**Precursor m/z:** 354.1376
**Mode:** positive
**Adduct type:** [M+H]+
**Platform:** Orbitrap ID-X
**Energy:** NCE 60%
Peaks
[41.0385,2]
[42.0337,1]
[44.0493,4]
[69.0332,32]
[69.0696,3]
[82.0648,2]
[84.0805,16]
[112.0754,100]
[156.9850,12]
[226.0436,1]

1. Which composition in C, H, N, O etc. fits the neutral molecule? C17H21ClFN3O2
2. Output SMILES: C1CN(C(=O)c2ccc(Cl)cc2F)CCN1CCN1CCCC1=O
